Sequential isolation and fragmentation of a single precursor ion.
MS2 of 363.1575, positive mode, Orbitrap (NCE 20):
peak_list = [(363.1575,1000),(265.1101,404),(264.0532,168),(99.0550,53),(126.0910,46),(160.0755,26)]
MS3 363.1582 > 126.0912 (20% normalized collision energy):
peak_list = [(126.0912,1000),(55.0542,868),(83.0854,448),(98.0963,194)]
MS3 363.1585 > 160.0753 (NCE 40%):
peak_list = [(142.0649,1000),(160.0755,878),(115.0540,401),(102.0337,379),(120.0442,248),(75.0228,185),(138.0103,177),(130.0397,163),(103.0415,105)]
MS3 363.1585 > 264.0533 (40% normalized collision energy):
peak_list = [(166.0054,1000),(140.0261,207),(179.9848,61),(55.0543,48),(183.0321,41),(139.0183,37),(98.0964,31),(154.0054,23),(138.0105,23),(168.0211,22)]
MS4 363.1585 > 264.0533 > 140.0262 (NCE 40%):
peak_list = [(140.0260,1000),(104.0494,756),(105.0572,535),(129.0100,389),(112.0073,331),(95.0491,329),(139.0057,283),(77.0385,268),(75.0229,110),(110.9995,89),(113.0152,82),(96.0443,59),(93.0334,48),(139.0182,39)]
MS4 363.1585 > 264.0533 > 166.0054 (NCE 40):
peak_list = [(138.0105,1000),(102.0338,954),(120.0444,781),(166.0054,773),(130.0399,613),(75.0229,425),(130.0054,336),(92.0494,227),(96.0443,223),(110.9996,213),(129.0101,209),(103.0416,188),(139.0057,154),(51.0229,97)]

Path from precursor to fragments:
C18H24ClN4O2+ -(C11H12ClN3O)-> C7H12NO+
C18H24ClN4O2+ -(C8H14ClN3O)-> C10H10NO+
C18H24ClN4O2+ -(C6H13N)-> C12H11ClN3O2+ -(C5H4N2O2)-> C7H7ClN+
C18H24ClN4O2+ -(C6H13N)-> C12H11ClN3O2+ -(C4H6N2O)-> C8H5ClNO+
- Ion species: [M+H]+
- Elemental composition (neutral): C18H23ClN4O2
- 2D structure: CCc1nnc(CNc2ccc(C(=O)N3CCCCC3C)c(Cl)c2)o1
